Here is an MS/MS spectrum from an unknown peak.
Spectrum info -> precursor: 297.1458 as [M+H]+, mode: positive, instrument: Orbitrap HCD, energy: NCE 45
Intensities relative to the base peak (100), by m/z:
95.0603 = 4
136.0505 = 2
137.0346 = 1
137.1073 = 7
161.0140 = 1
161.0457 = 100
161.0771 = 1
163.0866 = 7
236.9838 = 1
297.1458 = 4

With [M+H]+ as the ion type, we get M = 297.1458 - 1.0073 = 296.1385.
Against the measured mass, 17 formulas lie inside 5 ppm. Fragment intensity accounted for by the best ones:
C15H16N6O -0.1 ppm, 98%
C7H18ClFN10 -1.1 ppm, 98%
C12H17FN6O2 -4.0 ppm, 98%
Coverage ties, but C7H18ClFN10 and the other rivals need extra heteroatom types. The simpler C15H16N6O is right (-0.1 ppm; RDBE 11).
Interpretation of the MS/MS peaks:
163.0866 C9H11N2O+, loss of C6H6N4
161.0457 C7H5N4O+, loss of C8H12N2
137.1073 C8H13N2+, loss of C7H4N4O
95.0603 C5H7N2+, loss of C10H10N4O
Substructures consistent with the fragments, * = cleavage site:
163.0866 *C(=O)c1c2c(nn1C)CCCC2
161.0457 *C(=O)Nc1ccc2ncnn2c1
137.1073 *c1c2c(nn1C)CCCC2
ID: Cn1nc2c(c1C(=O)Nc1ccc3ncnn3c1)CCCC2  FORMULA: C15H16N6O
